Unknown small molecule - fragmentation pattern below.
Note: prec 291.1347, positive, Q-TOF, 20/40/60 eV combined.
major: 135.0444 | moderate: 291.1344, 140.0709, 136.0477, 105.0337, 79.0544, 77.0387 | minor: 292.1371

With [M+H]+ as the ion type, we get M = 291.1347 - 1.0073 = 290.1274.
Candidate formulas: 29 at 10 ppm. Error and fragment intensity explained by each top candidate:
C8H18N8O2S +0.3 ppm, 92%
C15H18N2O4 +2.6 ppm, 98%
C9H19N6O3P +6.2 ppm, 92%
C8H15FN8O3 +8.0 ppm, 92%
C10H16F2N6O2 -9.8 ppm, 92%
Preferred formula C15H18N2O4 -- +2.6 ppm, RDBE 8, strongest fragment support.
Fragment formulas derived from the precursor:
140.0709 C7H10NO2+, loss of C8H9NO2
135.0444 C8H7O2+, loss of C7H12N2O2
105.0337 C7H5O+, loss of C8H14N2O3
79.0544 C6H7+, loss of C9H12N2O4
77.0387 C6H5+, loss of C9H14N2O4; phenyl
Bond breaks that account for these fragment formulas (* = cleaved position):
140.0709 *C(=O)C1CCN(C)C(=O)C1
135.0444 *Cc1cccc2c1OCO2
Pretty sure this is CN1CCC(C(=O)NCc2cccc3c2OCO3)CC1=O - formula checks out as C15H18N2O4.
